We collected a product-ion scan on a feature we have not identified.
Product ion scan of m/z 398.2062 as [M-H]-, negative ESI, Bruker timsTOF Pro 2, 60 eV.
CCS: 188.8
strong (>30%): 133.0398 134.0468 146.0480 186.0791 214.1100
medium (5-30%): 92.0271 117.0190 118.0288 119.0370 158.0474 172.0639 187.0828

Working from [M-H]-: M = 398.2062 + 1.0073 = 399.2135 Da.
Even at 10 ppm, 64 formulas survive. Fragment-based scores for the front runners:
C18H25N9O2 +0.9 ppm, 100%
C15H26FN9O3 -2.0 ppm, 100%
C16H30N7O3P -3.3 ppm, 100%
C22H29N3O4 -5.8 ppm, 100%
Fragments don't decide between C18H25N9O2 and C22H29N3O4 here. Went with C18H25N9O2 (+0.9 ppm, RDBE 11).
Major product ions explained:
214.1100 C11H12N5-, loss of C7H12N4O2
186.0791 C9H8N5-, loss of C9H16N4O2
172.0639 C8H6N5-, loss of C10H18N4O2
146.0480 C6H4N5-, loss of C12H20N4O2
134.0468 C5H4N5-, loss of C13H20N4O2; deprotonated adenine
Suggested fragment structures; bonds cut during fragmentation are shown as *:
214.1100 *Cn1cnc2c(N3CCCC(*)C3)ncnc21
The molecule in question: [4-({6-[3-(1H-1,2,3,4-tetrazol-5-yl)piperidin-1-yl]-9H-purin-9-yl}methyl)oxan-4-yl]methanol (C18H25N9O2), SMILES OCC1(Cn2cnc3c(N4CCCC(c5nnn[nH]5)C4)ncnc32)CCOCC1.
